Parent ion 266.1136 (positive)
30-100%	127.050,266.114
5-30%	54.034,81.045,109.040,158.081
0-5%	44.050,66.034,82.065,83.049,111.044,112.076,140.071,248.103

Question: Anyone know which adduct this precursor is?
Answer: [M+H]+
Question: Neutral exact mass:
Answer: 265.1063
Question: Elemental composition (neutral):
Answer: C12H15N3O4
Question: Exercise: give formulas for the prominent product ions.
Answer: 158.081 C7H12NO3+; 109.040 C5H5N2O+; 81.045 C4H5N2+
Question: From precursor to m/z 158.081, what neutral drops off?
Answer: C5H4N2O
Question: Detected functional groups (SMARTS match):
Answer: carboxylic acid; amide; pyrrolidine; imidazole
Question: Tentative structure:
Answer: c1(C(=O)N2CC3COCC3(C(=O)O)C2)c[nH]c(C)n1
Question: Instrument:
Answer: Orbitrap ID-X
Question: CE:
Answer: NCE 15/20/60 merged
